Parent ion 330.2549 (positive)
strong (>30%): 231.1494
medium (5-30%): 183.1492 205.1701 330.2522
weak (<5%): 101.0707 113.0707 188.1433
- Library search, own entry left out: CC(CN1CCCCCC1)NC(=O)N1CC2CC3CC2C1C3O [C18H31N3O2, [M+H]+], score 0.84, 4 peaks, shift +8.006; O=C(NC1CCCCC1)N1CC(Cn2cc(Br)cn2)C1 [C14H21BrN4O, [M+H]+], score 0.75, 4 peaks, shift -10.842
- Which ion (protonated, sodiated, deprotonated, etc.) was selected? [M+H]+
- Formula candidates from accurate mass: C18H36NO2P (-2.3 ppm), C20H31N3O (+2.8 ppm), C10H29F2N9O (+4.0 ppm); 5 CHNOPSFCl formulas within 5 ppm
- Best-fit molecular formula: C20H31N3O
- What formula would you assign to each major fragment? 231.1494 C14H19N2O+, 205.1701 C13H21N2+, 183.1492 C10H19N2O+
- RDBE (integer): 7
- Substructure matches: tertiary amine, urea, benzene ring, pyrrolidine
- Proposed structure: O=C(NCCCN1CCC(c2ccccc2)C1)NC1CCCCC1
- Best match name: 1-cyclohexyl-3-[3-(3-phenylpyrrolidin-1-yl)propyl]urea
- Which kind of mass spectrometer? Orbitrap ID-X
- Which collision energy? NCE 30%
